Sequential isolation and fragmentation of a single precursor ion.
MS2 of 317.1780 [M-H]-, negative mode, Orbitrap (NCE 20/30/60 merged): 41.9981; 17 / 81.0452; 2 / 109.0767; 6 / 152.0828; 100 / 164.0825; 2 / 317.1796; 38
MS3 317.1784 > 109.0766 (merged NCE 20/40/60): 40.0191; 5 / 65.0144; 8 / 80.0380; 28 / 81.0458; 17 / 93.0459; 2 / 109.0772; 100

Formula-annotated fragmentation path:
C17H22FN4O- -(C11H13FN2O)-> C6H9N2-
FORMULA	C17H23FN4O
SMILES	CCCc1cc(C(=O)NCC(c2cccc(F)c2)N(C)C)n[nH]1
